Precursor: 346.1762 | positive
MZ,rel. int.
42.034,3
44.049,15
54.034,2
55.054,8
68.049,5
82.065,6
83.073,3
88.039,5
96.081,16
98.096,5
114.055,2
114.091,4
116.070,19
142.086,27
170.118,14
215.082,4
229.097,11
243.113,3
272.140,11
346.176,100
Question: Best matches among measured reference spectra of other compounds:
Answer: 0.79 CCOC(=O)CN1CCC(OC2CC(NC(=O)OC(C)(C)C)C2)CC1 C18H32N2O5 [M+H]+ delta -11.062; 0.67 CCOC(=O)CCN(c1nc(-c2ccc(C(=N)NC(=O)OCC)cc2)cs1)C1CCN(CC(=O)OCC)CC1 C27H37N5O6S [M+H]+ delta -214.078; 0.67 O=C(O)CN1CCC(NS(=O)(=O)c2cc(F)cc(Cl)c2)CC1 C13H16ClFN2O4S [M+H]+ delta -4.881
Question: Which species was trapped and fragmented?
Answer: [M+H]+
Question: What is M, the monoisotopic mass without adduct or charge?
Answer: 345.1689
Question: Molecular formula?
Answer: C18H23N3O4
Question: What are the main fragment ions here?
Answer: 142.086 C7H12NO2+, 116.070 C5H10NO2+, 96.081 C6H10N+
Question: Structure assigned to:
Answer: ethyl 2-(4-(2,4-dioxo-3-phenylimidazolidin-1-yl)piperidin-1-yl)acetate
Question: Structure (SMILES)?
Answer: CCOC(=O)CN1CCC(N2CC(=O)N(c3ccccc3)C2=O)CC1
Question: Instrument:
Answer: Orbitrap ID-X, MSn scans merged into one pseudo-MS2
Question: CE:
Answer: merged NCE 20/40/45/60
